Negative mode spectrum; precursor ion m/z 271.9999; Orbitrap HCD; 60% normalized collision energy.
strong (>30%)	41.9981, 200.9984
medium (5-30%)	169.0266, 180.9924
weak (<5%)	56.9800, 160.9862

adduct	[M-H]-
formula	C11H6F3NO2S
groups	imide; thioether; benzene ring; trifluoromethyl
smiles	O=C1NC(=O)C(=Cc2cccc(C(F)(F)F)c2)S1
name	TCS-PIM-1-4a
